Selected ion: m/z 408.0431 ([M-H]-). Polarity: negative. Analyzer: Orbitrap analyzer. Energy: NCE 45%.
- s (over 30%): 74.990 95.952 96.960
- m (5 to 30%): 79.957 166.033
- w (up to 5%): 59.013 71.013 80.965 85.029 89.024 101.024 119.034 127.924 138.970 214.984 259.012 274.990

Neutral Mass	409.0501
Formula	C14H19NO9S2
Precursor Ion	C14H18NO9S2-
Fragments	166.033 C8H8NOS-, 96.960 HO4S-, 95.952 O4S-, 80.965 HO3S-, 79.957 O3S-, 74.990 C2H3OS-
Diagnostic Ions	96.960 = hydrogen sulfate; 79.957 = SO3 radical anion
Class	Organooxygen compounds
Np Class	Amino acids and Peptides > Amino acid glycosides > Glucosinolates
Name	Glucotropaeolin
Smiles	S(=O)(=O)(O)ON=C(Cc1ccccc1)SC1OC(CO)C(O)C(O)C1O
Main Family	Brassicaceae
